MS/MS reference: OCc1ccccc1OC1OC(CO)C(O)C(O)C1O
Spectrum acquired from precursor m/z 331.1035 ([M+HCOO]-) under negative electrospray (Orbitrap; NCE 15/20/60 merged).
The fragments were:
44.998:778[CHO2-] 93.034:63[C6H5O-] 121.029:270[C7H5O2-] 123.045:999[C7H7O2-] 285.097:130[C13H17O7-] 331.102:74
